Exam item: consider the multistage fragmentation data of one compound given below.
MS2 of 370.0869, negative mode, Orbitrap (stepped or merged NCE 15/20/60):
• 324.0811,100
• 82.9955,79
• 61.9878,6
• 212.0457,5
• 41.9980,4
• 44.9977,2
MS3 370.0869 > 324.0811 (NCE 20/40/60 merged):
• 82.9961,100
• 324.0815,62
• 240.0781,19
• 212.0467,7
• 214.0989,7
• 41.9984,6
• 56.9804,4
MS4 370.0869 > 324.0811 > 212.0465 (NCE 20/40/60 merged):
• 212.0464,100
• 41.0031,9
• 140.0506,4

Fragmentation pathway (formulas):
C18H16N3O4S- -(CH2O2)-> C17H14N3O2S- -(C6H8S)-> C11H6N3O2-
{"adduct": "[M+HCOO]-", "formula": "C17H15N3O2S", "smiles": "CCOc1ccc(-c2cccc(NC(=O)c3cccs3)c2)nn1"}
